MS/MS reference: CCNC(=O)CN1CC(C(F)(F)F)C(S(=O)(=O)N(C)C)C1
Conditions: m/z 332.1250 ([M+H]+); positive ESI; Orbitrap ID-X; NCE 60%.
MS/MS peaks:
peaks = [(58.0649,74),(81.0570,98),(82.0648,59),(103.0351,28),(130.0462,22),(150.0525,1000),(152.0681,124)]
